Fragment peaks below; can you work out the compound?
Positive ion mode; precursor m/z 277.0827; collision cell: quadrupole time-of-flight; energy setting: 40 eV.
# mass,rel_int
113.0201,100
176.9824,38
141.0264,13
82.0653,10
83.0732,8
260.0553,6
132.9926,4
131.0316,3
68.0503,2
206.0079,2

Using [M+H]+, the arithmetic 277.0827 - 1.0073 gives 276.0754 Da for M.
Mass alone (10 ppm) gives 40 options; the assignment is C11H14F2N2O2S, error +3.7 ppm, RDBE 5.
Taking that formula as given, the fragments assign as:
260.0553 C11H12F2NO2S+, loss of ammonia (H3N)
176.9824 C6H3F2O2S+, loss of C5H12N2
132.9926 C5H3F2S+, loss of C6H12N2O2
113.0201 C6H3F2+, loss of C5H12N2O2S
83.0732 C5H9N+, loss of C6H6F2NO2S
82.0653 C5H8N+, loss of C6H7F2NO2S
Each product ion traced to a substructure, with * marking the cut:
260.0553 *CC1CCN(S(=O)(=O)c2cc(F)cc(F)c2)C1
176.9824 *S(=O)(=O)c1cc(F)cc(F)c1
113.0201 *c1cc(F)cc(F)c1
83.0732 *CC1CCN(*)C1
Output: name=1-[1-(3,5-difluorobenzenesulfonyl)pyrrolidin-3-yl]methanamine; formula=C11H14F2N2O2S; smiles=NCC1CCN(S(=O)(=O)c2cc(F)cc(F)c2)C1
Mirror-image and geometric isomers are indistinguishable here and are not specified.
